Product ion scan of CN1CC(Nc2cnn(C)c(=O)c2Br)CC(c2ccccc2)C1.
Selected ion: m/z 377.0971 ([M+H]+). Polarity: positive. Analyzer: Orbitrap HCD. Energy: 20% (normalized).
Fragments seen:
160.1120;0.34
174.1277;0.99
259.0186;0.04
377.0968;1.00
